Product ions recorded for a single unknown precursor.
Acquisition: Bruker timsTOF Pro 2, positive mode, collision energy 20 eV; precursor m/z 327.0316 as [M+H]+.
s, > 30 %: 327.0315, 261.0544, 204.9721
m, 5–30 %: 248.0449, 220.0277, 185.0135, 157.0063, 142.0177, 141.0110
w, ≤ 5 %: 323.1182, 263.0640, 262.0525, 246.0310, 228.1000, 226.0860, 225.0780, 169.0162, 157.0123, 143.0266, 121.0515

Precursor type [M+H]+; M(neutral) = 327.0316 - 1.0073 = 326.0243 Da.
Exam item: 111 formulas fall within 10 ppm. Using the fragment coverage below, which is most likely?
C12H11ClN4O3S +0.9 ppm, 99%
C11H11N4O4PS +1.4 ppm, 96%
C8H12FN4O5PS -2.1 ppm, 97%
C9H12ClFN4O4S -2.6 ppm, 99%
Candidate C12H11ClN4O3S preferred (+0.9 ppm, RDBE 9); candidates such as C9H12ClFN4O4S achieve the same coverage only with more heteroatom kinds.
Sub-formulas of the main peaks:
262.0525 C11H10N4O2S+, loss of CH2ClO
204.9721 C7H6ClO3S+, loss of C5H6N4
185.0135 C5H5N4O2S+, loss of C7H7ClO
121.0515 C5H5N4+, loss of C7H7ClO3S
Pretty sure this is COc1ccc(S(=O)(=O)Nc2[nH]nc(C)c2C#N)cc1Cl - formula checks out as C12H11ClN4O3S.
